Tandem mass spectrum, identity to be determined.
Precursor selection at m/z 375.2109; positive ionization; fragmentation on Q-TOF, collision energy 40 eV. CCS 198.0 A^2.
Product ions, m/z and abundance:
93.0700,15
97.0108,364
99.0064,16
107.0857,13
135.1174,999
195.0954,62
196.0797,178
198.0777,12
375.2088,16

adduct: [M+H]+
neutral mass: 374.2028
precursor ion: C21H31N2O2S+
fragments: 196.0797 C10H14NOS+, 135.1174 C10H15+, 97.0108 C5H5S+
formula: C21H30N2O2S
rdbe: 8
groups: amide, thiophene
smiles: CN(Cc1ccsc1)C(=O)CCCNC(=O)C12CC3CC(CC(C3)C1)C2
